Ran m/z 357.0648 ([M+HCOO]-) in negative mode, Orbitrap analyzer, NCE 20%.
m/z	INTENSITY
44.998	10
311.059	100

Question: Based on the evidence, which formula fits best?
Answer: C17H13ClN2O2
Question: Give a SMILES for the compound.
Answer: O=C(NCc1cncc(-c2ccco2)c1)c1cccc(Cl)c1
